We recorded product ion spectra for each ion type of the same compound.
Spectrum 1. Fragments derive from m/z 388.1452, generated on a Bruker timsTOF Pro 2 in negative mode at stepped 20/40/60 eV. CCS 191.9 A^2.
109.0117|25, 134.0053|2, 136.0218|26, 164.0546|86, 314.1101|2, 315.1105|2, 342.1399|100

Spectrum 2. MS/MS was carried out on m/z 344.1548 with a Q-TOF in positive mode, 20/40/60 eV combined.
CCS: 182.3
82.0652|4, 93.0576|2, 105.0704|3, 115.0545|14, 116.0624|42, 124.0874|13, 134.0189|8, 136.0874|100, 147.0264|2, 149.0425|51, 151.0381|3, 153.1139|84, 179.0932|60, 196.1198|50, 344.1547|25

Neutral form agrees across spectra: 343.1470 from 388.1452 as [M+HCOO]-, 343.1475 from 344.1548 as [M+H]+.
MolecularFormula:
C17H21N5OS
Major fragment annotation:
from the [M+H]+ precursor, 196.1198 C8H14N5O+, 179.0932 C8H11N4O+, 153.1139 C7H13N4+, 149.0425 C9H9S+, 136.0874 C7H10N3+
Molecular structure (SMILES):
O=C(NCc1nnc2n1CCCC2)NC1CCSc2ccccc21
Structure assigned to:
1-(3,4-dihydro-2H-1-benzothiopyran-4-yl)-3-({5H,6H,7H,8H-[1,2,4]triazolo[4,3-a]pyridin-3-yl}methyl)urea
